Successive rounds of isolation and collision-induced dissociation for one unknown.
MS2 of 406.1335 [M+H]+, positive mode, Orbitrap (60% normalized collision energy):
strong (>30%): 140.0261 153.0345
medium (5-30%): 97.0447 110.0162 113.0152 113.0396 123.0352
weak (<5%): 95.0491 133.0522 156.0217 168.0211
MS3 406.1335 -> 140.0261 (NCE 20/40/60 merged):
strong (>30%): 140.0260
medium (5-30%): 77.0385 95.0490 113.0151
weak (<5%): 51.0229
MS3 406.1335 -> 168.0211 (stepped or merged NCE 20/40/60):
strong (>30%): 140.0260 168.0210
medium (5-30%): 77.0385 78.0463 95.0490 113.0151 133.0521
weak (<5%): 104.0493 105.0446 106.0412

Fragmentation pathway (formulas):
C20H22ClFN3O3+ -(C13H15FN2O3)-> C7H7ClN+
C20H22ClFN3O3+ -(C12H15FN2O2)-> C8H7ClNO+
Q: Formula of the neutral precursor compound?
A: C20H21ClFN3O3
Q: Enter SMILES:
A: COc1ccc(F)cc1C(=O)N1CCN(C(C(N)=O)c2ccc(Cl)cc2)CC1
